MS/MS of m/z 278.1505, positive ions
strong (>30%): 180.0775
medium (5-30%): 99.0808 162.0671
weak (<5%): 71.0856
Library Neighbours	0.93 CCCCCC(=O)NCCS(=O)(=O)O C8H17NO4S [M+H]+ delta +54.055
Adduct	[M+H]+
Neutral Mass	277.1426
Formula	C14H19N3O3
Fragments	180.0775 C8H10N3O2+; 162.0671 C8H8N3O+; 99.0808 C6H11O+
Smiles	C(C(=O)OCCn1nc2ccccn2c1=O)C(C)(C)C
Instrument	Bruker timsTOF Pro 2
Collision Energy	20 eV
Ccs	163.2
